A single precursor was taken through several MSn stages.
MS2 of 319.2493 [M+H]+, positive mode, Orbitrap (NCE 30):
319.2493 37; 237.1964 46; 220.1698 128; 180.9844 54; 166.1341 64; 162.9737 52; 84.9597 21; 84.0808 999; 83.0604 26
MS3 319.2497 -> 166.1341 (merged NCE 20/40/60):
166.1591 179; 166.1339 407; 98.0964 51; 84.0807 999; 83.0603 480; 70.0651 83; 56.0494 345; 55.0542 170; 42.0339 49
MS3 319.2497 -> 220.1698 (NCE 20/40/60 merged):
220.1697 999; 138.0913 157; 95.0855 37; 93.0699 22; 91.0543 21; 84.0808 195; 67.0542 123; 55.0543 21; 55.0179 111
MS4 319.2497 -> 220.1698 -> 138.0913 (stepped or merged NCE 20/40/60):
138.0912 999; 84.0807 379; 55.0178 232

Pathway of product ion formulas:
C18H31N4O+ -(C9H15NO)-> C9H16N3+
C18H31N4O+ -(C4H9N3)-> C14H22NO+ -(C6H10)-> C8H12NO+
Question: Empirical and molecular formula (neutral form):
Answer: C18H30N4O
Question: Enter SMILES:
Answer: Cc1nccn1CC1CCCN1C(=O)CC1(CN)CCCCC1
